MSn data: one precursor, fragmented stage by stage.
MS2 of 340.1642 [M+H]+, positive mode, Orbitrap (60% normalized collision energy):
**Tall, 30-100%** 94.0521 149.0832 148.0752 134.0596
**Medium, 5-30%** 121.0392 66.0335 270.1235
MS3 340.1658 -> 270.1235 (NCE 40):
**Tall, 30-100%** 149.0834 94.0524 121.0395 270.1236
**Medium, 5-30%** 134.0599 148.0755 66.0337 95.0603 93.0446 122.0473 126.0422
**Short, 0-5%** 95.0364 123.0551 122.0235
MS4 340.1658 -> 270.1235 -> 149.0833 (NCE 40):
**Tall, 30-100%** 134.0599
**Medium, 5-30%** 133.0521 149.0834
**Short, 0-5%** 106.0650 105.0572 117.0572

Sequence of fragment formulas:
C19H22N3O3+ -(C4H6O)-> C15H16N3O2+ -(C6H5N2O)-> C9H11NO+
1. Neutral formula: C19H21N3O3
2. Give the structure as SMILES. c1(C(=O)N2CCc3cc(OC)ccc32)ccnc(NC(=O)C(C)C)c1
